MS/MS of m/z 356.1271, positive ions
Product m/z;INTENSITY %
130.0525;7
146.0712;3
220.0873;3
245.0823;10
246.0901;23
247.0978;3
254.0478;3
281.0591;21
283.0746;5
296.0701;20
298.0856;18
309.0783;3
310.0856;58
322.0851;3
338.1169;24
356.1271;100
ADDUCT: [M+H]+
CANDIDATE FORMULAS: C18H18ClN5O (-0.5 ppm), C16H14FN7O2 (+1.5 ppm), C12H23Cl2F4N3 (-1.9 ppm), C17H22ClNO5 (+3.3 ppm); 39 CHNOPSFCl formulas within 5 ppm
FORMULA: C18H18ClN5O
NEUTRAL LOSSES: H2O (water) to 338.1169
CLASS: Aniline and substituted anilines
SMILES: C(CCO)Nc1cc(-c2ccnc(Nc3cccc(Cl)c3)n2)ccn1
INSTRUMENT: Orbitrap ID-X
COLLISION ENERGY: NCE 20/45/60 merged
